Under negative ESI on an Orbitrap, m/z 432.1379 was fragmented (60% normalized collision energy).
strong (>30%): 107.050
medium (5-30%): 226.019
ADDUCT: [M-H]-
CANDIDATE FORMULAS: C13H23ClF3N7O4 (-0.1 ppm), C21H27ClF3NOS (-0.5 ppm), C24H23N3O3S (-1.9 ppm); 102 CHNOPSFCl formulas within 5 ppm
FORMULA: C24H23N3O3S
NAME: N-[(6-ETHYL-5-OXO-5,6-DIHYDROPYRIDO[2,3-B][1,5]BENZOTHIAZEPIN-9-YL)METHYL]-2-(3-METHYLPHENOXY)ACETAMIDE
SMILES: CCN1C(=O)c2cccnc2Sc2cc(CNC(=O)COc3cccc(C)c3)ccc21
